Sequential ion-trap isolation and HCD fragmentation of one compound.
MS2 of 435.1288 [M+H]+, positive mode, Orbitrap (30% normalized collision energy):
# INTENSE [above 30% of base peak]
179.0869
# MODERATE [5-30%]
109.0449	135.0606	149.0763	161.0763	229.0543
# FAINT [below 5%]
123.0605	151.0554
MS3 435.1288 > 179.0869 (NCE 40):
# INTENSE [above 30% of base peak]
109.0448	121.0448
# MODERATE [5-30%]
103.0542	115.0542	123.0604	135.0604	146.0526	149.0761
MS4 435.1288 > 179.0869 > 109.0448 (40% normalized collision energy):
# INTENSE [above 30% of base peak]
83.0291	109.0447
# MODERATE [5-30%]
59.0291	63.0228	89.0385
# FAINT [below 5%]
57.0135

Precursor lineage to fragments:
C22H22ClF2N2O3+ -(C11H10ClFN2O2)-> C11H12FO+ -(C4H6O)-> C7H6F+
Question: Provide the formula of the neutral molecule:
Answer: C22H21ClF2N2O3
Question: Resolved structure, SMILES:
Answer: O=C1C(NC(=O)C2(c3ccc(F)cc3)CCOCC2)CCN1c1ccc(Cl)c(F)c1
Question: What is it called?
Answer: N-[1-(4-chloro-3-fluorophenyl)-2-oxopyrrolidin-3-yl]-4-(4-fluorophenyl)oxane-4-carboxamide
